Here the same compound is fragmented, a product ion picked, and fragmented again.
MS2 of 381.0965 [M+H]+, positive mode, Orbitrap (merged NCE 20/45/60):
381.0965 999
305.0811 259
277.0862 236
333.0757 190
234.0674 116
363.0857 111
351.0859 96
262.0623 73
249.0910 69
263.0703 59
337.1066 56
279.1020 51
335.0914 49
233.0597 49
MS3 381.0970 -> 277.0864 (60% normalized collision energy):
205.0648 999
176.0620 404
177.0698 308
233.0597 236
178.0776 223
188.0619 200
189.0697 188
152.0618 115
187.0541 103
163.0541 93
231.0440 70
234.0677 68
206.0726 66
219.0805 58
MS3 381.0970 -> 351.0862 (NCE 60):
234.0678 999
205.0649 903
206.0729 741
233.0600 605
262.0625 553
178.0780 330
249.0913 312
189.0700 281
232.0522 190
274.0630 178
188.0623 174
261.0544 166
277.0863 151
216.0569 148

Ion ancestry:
C21H17O7+ -(C3H4O4)-> C18H13O3+
C21H17O7+ -(CH2O)-> C20H15O6+
Q: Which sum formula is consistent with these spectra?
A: C21H16O7
Q: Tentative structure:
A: COc1cc2c(O)c3c(c(-c4ccc5c(c4)OCO5)c2cc1OC)C(=O)OC3
Q: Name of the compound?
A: Diphyllin
